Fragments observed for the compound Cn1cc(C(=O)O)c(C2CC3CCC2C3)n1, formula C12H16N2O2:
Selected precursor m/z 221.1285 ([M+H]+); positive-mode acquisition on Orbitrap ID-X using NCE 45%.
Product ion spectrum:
55.0540;74 (C4H7+)
67.0539;487 (C5H7+)
83.0601;54 (C4H7N2+)
93.0696;97 (C7H9+)
95.0852;1000 (C7H11+)
127.0500;49 (C5H7N2O2+)
133.0758;48 (C8H9N2+)
135.0551;66 (C7H7N2O+)
139.0500;180 (C6H7N2O2+)
175.1229;57 (C11H15N2+)
185.1073;135 (C12H13N2+)
221.1285;456 (C12H17N2O2+)
